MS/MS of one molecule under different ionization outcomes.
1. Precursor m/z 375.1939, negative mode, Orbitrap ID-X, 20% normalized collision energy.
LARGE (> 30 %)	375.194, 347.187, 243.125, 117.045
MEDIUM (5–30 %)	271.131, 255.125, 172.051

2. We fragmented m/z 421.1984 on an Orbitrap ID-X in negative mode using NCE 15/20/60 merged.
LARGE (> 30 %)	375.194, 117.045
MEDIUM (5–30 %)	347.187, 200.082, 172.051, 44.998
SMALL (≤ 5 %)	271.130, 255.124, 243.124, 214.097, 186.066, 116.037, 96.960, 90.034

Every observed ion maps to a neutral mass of 376.2012 from 375.1939 as [M-H]-, 376.2002 from 421.1984 as [M+HCOO]-.
Formula: C21H24N6O
Fragments: from the [M-H]- precursor, 271.131 C13H15N6O-, 243.125 C13H15N4O-
Smiles: O=C(NCC1CCN(CCc2ccccc2)C1)c1ccc(-n2cnnn2)cc1
